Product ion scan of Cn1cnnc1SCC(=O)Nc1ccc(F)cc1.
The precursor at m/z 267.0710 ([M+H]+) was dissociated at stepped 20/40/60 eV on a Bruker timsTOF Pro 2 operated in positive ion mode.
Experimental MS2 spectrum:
(84.056 m/z, 4)
(95.029 m/z, 8)
(96.037 m/z, 3)
(97.045 m/z, 4)
(109.045 m/z, 4)
(111.048 m/z, 6)
(122.041 m/z, 10)
(124.056 m/z, 13)
(128.028 m/z, 27)
(150.035 m/z, 6)
(156.023 m/z, 100)
(158.019 m/z, 6)
(249.061 m/z, 7)
(267.072 m/z, 10)
